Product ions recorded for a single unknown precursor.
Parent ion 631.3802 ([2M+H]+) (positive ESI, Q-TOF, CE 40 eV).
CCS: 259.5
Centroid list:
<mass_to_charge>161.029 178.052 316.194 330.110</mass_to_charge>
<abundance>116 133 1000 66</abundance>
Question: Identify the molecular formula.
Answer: C16H29NO3S
Question: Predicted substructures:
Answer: amide; sulfone
Question: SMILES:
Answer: CC1(C)CC(NC(=O)CC2CCS(=O)(=O)C2)CC(C)(C)C1
